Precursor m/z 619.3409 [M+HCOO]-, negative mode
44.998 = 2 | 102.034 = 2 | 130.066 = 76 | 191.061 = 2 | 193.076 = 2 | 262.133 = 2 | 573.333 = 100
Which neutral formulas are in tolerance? C36H42N6O (+1.2 ppm), C34H47N4O2P (-1.7 ppm), C36H50N2S2 (+2.0 ppm); 119 CHNOPSFCl formulas within 5 ppm
Composition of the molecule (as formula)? C36H42N6O
Precursor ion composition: C37H43N6O3-
What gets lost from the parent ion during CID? CH2O2 (formic acid from the adduct) to 573.333
Chemotaxonomic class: Biphenyls and derivatives
Identify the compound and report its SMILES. Cc1cn(CCN2CCN(c3ccccc3-c3cc(C#N)cc(C(=O)NCCCN4CCCC4)c3)CC2)c2ccccc12
Instrument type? Orbitrap ID-X
Energy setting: stepped or merged NCE 15/20/60
